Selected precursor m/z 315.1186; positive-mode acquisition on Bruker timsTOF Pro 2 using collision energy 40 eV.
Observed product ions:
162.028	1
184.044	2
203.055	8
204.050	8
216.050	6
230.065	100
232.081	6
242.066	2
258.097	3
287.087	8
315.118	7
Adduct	[M+H]+
Formula	C12H13F3N6O
Smiles	O=C1NCCC1N(CC)c1cc(C(F)(F)F)nc2ncnn12
